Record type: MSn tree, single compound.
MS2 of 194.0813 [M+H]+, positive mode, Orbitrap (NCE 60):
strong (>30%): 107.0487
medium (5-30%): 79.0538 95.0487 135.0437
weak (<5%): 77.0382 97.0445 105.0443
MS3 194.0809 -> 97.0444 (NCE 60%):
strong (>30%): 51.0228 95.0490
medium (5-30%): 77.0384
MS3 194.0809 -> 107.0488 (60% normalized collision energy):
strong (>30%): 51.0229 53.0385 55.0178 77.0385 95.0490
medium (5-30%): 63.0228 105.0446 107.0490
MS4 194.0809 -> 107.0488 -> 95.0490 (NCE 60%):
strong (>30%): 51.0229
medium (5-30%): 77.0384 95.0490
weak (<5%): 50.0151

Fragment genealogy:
C10H12NO3+ -(C3H5NO2)-> C7H7O+ -(C)-> C6H7O+
{"formula": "C10H11NO3", "smiles": "CC(=O)NCc1ccc(C(=O)O)cc1", "name": "4-(acetamidomethyl)benzoic acid"}
